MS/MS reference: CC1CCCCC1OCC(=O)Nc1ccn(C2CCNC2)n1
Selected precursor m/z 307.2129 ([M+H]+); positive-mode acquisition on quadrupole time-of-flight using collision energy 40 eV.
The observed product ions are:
68.049/5 = C4H6N+, 69.070/3 = C5H9+, 70.065/100 = C4H8N+,
84.056/12 = C3H6N3+, 94.040/4 = C4H4N3+, 96.056/6 = C4H6N3+,
97.101/36 = C7H13+, 124.051/20 = C5H6N3O+, 142.062/35 = C5H8N3O2+,
153.113/6 = C7H13N4+, 163.099/9 = C8H11N4+, 182.092/3 = C8H12N3O2+,
211.120/57 = C9H15N4O2+
Ion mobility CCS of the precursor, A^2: 182.4
